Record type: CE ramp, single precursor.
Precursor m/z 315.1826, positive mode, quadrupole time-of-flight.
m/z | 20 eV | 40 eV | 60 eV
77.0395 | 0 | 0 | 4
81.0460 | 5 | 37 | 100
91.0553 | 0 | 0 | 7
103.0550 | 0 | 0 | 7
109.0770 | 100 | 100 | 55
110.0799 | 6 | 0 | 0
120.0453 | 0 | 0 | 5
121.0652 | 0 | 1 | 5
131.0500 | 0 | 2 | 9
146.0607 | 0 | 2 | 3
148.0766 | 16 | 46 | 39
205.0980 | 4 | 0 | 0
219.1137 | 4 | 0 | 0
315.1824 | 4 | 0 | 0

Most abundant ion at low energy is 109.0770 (C6H9N2+); at high energy it is 81.0460 (C4H5N2+).
{"adduct": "[M+H]+", "formula": "C17H22N4O2", "smiles": "CCn1cc(CN(C)C(=O)C2NCCOc3ccccc32)cn1", "name": "N-[(1-ethyl-1H-pyrazol-4-yl)methyl]-N-methyl-2,3,4,5-tetrahydro-1,4-benzoxazepine-5-carboxamide"}
